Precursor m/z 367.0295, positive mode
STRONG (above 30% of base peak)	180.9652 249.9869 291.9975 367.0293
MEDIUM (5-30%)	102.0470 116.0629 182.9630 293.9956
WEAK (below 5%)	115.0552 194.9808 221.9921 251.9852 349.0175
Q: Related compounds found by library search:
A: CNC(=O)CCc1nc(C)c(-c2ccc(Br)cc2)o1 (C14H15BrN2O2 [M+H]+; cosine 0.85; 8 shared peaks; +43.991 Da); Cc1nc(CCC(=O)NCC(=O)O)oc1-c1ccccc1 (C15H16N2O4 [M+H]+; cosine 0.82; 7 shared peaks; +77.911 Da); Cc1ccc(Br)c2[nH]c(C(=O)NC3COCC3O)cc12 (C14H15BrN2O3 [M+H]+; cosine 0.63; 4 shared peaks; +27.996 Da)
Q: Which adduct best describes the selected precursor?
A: [M+H]+
Q: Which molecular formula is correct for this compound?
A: C15H15BrN2O4
Q: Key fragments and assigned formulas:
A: 291.9975 C13H11BrNO2+; 249.9869 C11H9BrNO+
Q: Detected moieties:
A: carboxylic acid, amide, benzene ring, aryl bromide
Q: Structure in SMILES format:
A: Cc1nc(CCC(=O)NCC(=O)O)oc1-c1ccc(Br)cc1
Q: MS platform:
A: Bruker timsTOF Pro 2
Q: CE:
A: stepped 20/40/60 eV
Q: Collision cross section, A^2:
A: 182.5
